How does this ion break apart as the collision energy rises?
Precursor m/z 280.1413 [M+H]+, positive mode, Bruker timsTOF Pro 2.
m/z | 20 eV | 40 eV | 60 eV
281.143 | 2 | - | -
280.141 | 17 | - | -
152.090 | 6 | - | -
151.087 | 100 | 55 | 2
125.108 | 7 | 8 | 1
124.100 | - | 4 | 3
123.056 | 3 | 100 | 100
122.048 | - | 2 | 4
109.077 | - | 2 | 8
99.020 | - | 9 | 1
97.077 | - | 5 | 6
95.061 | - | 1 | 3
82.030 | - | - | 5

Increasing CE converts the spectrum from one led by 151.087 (C8H11N2O+) to one led by 123.056 (C6H7N2O+).
fragments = 151.087 C8H11N2O+; 123.056 C6H7N2O+
formula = C12H17N5O3
smiles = CCn1nc(C)c(C(=O)N(C)Cc2noc(O)n2)c1C
